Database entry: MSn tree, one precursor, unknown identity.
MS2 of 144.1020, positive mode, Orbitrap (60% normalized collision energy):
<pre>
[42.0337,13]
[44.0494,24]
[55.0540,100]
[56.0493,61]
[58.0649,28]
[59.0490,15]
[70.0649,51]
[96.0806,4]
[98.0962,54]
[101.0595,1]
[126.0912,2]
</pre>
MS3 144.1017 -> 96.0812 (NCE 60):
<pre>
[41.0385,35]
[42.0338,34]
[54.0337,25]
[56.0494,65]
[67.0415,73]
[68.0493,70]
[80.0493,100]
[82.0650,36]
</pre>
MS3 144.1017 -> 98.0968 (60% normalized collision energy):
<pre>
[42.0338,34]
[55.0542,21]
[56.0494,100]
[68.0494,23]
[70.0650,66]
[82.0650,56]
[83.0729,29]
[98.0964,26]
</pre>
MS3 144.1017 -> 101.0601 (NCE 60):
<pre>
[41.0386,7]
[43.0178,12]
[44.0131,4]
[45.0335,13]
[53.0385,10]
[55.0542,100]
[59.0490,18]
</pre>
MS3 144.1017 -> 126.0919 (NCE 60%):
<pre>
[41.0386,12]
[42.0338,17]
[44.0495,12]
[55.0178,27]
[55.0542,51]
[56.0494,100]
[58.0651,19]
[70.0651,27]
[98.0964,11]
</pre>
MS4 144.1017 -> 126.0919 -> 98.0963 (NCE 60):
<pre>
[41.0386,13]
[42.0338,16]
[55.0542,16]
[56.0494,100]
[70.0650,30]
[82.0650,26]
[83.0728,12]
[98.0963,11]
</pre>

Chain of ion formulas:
C7H14NO2+ -(CH4O2)-> C6H10N+
C7H14NO2+ -(CH2O2)-> C6H12N+
C7H14NO2+ -(C2H5N)-> C5H9O2+
C7H14NO2+ -(H2O)-> C7H12NO+ -(CO)-> C6H12N+
adduct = [M+H]+
formula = C7H13NO2
smiles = CC1NCCCC1C(=O)O
